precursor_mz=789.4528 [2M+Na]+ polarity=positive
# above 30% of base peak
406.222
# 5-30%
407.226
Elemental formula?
C21H29N5O2
Major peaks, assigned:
406.222 C21H29N5NaO2+
What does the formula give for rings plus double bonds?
10
Which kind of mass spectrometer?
Bruker timsTOF Pro 2
Which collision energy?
40 eV
CCS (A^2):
289.3
